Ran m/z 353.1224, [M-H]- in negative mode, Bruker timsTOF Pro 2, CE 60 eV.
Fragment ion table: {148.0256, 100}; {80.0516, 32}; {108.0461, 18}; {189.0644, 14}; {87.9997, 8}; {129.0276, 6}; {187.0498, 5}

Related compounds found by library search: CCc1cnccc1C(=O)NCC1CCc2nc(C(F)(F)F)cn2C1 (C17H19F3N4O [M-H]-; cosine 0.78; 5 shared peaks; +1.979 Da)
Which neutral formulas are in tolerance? C16H17F3N4O2 (-1.9 ppm), C10H23Cl2F3N6 (-4.7 ppm), C20H25Cl2F (-5.8 ppm), C8H22ClF3N8S (-9.0 ppm), C17H24ClN2O2P (+9.3 ppm); 86 CHNOPSFCl formulas within 10 ppm
Determine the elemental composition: C16H17F3N4O2
Looking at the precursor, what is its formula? C16H16F3N4O2-
Identify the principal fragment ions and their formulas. 189.0644 C8H8F3N2-, 187.0498 C8H6F3N2-, 148.0256 C5H3F3N2-
Which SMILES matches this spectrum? Cn1ccc(C(=O)NCC2CCc3nc(C(F)(F)F)cn3C2)cc1=O
